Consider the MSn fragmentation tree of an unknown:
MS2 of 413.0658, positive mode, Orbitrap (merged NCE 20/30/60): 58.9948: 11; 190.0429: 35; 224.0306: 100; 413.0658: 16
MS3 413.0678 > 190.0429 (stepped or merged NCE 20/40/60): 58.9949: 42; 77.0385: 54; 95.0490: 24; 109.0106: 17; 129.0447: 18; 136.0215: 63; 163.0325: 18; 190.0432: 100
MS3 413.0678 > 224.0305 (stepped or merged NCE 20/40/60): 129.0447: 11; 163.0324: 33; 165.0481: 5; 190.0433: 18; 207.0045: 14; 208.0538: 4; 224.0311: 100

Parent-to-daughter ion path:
C18H17N6S3+ -(C9H9N3S2)-> C9H8N3S+
C18H17N6S3+ -(C9H7N3S)-> C9H10N3S2+
Which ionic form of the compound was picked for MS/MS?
[M+H]+
From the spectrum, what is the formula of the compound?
C18H16N6S3
Output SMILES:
c1cccc(Nc2nnc(CSc3nc(N)c4c5c(sc4n3)CCC5)s2)c1
